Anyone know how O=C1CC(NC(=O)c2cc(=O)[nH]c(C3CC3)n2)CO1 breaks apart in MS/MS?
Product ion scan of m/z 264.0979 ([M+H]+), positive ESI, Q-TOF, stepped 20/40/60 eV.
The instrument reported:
INTENSE [>30%]: 180.077 264.098 85.028
MODERATE [5-30%]: 68.050 135.056 163.050 204.077 222.088 109.039 162.067
FAINT [<5%]: 176.082 137.035
CCS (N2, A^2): 159.3
